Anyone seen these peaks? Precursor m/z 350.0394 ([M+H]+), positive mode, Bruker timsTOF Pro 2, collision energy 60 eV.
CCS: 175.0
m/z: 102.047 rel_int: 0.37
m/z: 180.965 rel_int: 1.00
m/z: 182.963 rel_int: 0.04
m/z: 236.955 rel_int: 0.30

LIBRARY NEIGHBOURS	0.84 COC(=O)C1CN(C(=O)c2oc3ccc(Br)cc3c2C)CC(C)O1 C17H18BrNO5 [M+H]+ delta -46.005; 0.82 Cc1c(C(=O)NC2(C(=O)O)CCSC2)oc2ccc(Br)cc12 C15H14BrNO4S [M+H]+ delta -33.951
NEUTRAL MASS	349.0314
FORMULA	C16H16BrNO3
FRAGMENTS	236.955 C10H6BrO2+, 180.965 C8H6Br+, 102.047 C8H6+
SMILES	Cc1cc(Br)c2oc(C(=O)N3CC(O)(C4CC4)C3)cc2c1
